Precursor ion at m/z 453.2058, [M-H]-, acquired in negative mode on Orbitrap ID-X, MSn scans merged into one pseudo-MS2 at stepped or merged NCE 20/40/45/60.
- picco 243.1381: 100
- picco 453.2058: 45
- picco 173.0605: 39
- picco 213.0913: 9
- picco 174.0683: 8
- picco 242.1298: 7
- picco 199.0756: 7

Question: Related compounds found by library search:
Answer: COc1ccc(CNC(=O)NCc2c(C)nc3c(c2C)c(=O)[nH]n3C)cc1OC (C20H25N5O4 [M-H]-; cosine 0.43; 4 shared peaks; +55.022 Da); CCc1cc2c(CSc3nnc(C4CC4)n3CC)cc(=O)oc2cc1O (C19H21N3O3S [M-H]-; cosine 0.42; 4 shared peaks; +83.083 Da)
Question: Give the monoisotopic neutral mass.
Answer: 454.2144
Question: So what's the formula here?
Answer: C30H30O4
Question: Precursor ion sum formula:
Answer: C30H29O4-
Question: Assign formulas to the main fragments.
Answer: 243.1381 C16H19O2-, 242.1298 C16H18O2-, 213.0913 C14H13O2-, 199.0756 C13H11O2-, 174.0683 C11H10O2-, 173.0605 C11H9O2-
Question: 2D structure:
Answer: Cc1c(OCc2cccc(-c3ccc(C(=O)O)cc3)c2)cc2c(c1C)C(=O)C(C1CCCC1)C2
Question: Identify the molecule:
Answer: Biphenylindanone A
